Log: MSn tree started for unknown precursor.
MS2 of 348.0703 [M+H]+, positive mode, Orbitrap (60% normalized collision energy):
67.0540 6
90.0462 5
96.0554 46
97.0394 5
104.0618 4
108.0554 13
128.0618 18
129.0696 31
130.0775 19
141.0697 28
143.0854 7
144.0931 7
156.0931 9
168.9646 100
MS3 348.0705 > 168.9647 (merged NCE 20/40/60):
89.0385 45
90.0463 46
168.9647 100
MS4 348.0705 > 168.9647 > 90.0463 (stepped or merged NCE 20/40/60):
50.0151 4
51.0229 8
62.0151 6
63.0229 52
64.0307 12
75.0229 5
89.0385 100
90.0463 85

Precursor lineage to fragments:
C16H19BrN3O+ -(C9H13N3O)-> C7H6Br+
Assigned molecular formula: C16H18BrN3O
Suggested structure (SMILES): Brc1cccc(C2(CNc3ncccn3)CCOCC2)c1
